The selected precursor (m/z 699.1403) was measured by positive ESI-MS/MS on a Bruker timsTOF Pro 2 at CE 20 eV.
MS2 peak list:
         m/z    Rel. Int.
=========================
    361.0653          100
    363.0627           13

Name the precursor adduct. [2M+Na]+. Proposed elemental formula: C15H18N2O3S2. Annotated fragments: 361.0653 C15H18N2NaO3S2+.
